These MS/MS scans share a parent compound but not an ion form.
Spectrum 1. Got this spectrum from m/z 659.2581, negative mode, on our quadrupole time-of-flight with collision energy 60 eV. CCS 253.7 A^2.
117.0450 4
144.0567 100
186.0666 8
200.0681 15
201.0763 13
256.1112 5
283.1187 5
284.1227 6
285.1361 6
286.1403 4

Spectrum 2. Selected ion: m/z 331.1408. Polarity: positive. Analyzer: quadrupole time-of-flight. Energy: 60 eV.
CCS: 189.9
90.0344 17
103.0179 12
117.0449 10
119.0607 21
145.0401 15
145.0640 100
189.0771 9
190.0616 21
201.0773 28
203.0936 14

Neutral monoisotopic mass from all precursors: 330.1327 from 659.2581 as [2M-H]-; 330.1335 from 331.1408 as [M+H]+.
Write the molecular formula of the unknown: C16H18N4O4. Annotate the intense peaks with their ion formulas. from the [2M-H]- precursor, 285.1361 C15H17N4O2-, 186.0666 C10H8N3O-, 144.0567 C8H6N3-. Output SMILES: O=C(O)CN(C(=O)c1ccc(-n2cncn2)cc1)C1CCOCC1. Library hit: 2-[N-(oxan-4-yl)-1-[4-(1H-1,2,4-triazol-1-yl)phenyl]formamido]acetic acid.
